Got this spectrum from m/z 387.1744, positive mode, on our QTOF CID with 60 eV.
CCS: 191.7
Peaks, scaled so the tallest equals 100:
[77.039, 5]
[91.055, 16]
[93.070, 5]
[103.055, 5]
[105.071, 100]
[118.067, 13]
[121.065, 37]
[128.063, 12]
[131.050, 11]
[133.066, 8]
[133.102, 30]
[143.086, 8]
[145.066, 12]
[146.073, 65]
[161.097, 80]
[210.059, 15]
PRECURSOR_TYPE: [M+H]+. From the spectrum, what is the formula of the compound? C21H26N2O3S. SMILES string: Cc1ccc2c(c1)OCCCC2NCc1cccc(N2CCCS2(=O)=O)c1.
